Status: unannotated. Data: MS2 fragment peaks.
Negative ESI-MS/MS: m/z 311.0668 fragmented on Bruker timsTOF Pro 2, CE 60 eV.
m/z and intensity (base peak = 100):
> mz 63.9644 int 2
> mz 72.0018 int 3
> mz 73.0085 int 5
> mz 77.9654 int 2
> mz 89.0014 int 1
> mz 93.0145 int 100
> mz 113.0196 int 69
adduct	[M-H]-
formula	C14H14F2N2O2S
name	N-(2-amino-2-phenylethyl)-2,5-difluorobenzene-1-sulfonamide
smiles	NC(CNS(=O)(=O)c1cc(F)ccc1F)c1ccccc1
